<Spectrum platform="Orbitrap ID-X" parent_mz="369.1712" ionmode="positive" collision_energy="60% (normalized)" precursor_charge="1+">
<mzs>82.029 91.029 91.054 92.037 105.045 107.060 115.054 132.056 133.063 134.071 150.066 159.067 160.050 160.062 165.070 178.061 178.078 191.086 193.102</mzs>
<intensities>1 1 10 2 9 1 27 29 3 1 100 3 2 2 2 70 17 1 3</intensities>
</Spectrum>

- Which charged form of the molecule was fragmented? [M+H]+
- Neutral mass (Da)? 368.1637
- Which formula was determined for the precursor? C23H21N4O+
- What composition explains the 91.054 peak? C7H7+
- Telltale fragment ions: 91.054 = benzyl/tropylium
- Anyone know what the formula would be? C23H20N4O
- Please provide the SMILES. c1(C(=O)N2CCc3ccccc3C2c2ccccc2)ccnc2nc(C)[nH]c12
